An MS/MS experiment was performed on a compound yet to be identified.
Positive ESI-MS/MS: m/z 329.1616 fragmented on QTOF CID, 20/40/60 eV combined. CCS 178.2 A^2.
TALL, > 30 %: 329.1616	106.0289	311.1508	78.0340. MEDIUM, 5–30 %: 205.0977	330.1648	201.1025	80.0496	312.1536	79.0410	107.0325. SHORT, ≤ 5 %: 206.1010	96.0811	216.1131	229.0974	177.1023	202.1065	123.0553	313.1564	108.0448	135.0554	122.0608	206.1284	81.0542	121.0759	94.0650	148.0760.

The [M+H]+ assignment implies a neutral mass of 329.1616 - 1.0073 = 328.1543 Da.
Of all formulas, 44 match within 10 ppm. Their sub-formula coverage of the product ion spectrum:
C10H20N10OS +0.3 ppm, 76%
C17H20N4O3 +2.4 ppm, 84%
C12H21ClN8O +5.0 ppm, 76%
C11H21N8O2P +5.5 ppm, 64%
C10H17FN10O2 +7.1 ppm, 64%
Formula C17H20N4O3 matches the most product ion signal (+2.4 ppm, 10 rings plus double bonds).
Fragment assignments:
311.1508 C17H19N4O2+, loss of water (H2O)
216.1131 C12H14N3O+, loss of C5H7NO2
205.0977 C11H13N2O2+, loss of C6H8N2O
201.1025 C12H13N2O+, loss of C5H8N2O2
106.0289 C6H4NO+, loss of C11H17N3O2
96.0811 C6H10N+, loss of C11H11N3O3
80.0496 C5H6N+, loss of C12H15N3O3
78.0340 C5H4N+, loss of C12H17N3O3
Bond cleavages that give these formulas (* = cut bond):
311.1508 *C1(Cc2nc(C3CC3)no2)CCCN(C(=O)c2ccncc2)C1
205.0977 *C1(O)CCCN(C(=O)c2ccncc2)C1
201.1025 *CC1(*)CCCN(C(=O)c2ccncc2)C1
106.0289 *C(=O)c1ccncc1
The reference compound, C1CCC(O)(Cc2nc(C3CC3)no2)CN1C(=O)c1ccncc1, has the formula C17H20N4O3.
